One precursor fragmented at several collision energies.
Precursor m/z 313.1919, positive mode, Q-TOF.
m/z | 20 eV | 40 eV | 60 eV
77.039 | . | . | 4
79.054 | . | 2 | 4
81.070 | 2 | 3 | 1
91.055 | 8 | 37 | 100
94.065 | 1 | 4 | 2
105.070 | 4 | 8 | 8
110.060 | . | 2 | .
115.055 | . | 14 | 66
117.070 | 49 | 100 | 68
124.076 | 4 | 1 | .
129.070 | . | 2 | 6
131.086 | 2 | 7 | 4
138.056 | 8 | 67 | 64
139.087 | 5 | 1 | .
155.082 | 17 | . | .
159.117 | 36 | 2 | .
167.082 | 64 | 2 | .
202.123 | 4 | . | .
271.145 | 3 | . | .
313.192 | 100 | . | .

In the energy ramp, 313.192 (C19H25N2O2+) starts as the base peak and 91.055 (C7H7+) ends as it.
- Selected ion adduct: [M+H]+
- Peak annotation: 167.082 C8H11N2O2+, 159.117 C12H15+, 155.082 C7H11N2O2+, 138.056 C7H8NO2+, 117.070 C9H9+, 115.055 C9H7+, 91.055 C7H7+
- Formula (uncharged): C19H24N2O2
- SMILES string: CC(C)c1cc(C(=O)N2CCC(c3ccccc3)CC2C)no1
